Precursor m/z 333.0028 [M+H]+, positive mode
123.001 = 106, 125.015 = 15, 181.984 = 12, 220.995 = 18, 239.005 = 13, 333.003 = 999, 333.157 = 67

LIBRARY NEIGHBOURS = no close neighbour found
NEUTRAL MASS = 331.9957
FORMULA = C14H9ClN4S2
PRECURSOR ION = C14H10ClN4S2+
GROUPS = benzene ring, thiophene, aryl chloride
SMILES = Clc1ccc(Cc2nnc3sc(-c4cccs4)nn23)cc1
NAME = 3-(4-chlorobenzyl)-6-(2-thienyl)[1,2,4]triazolo[3,4-b][1,3,4]thiadiazole
INSTRUMENT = Orbitrap ID-X
COLLISION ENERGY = NCE 20%
